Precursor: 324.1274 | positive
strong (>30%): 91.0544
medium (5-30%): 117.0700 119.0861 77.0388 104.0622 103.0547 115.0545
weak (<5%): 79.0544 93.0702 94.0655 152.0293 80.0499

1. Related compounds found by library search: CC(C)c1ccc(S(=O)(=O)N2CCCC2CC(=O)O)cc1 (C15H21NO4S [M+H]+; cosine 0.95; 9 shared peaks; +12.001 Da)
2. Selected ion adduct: [M+H]+
3. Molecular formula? C16H21NO4S
4. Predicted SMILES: CC(C)c1cccc(S(=O)(=O)N2C3CCC2C(C(=O)O)C3)c1
5. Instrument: Bruker timsTOF Pro 2
6. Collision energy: 60 eV
7. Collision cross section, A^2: 170.8
